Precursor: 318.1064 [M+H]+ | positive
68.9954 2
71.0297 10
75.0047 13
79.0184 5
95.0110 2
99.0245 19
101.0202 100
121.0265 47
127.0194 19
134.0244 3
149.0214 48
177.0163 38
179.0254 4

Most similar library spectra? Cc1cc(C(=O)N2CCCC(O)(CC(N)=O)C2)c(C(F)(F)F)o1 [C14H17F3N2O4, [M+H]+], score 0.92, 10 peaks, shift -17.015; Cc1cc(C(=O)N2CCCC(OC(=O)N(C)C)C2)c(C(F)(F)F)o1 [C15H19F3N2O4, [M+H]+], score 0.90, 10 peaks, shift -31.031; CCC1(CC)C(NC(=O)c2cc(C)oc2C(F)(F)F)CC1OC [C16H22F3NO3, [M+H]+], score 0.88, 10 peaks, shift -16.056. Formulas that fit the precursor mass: C14H18F2NO3P (-0.4 ppm), C13H14F3N3O3 (+1.3 ppm), C9H13F2N9S (+2.7 ppm), C10H21ClFN3O3S (+4.7 ppm), C15H21ClFNOS (-7.9 ppm); 52 CHNOPSFCl formulas within 10 ppm. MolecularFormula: C13H14F3N3O3. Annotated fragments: 179.0254 C8H4FN2O2+; 149.0214 C6H4F3O+; 121.0265 C5H4F3+; 101.0202 C5H3F2+. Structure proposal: CC(=O)NC(C)(C)c1noc(-c2cc(C)oc2C(F)(F)F)n1. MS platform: Bruker timsTOF Pro 2. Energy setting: 60 eV. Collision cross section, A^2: 166.3.
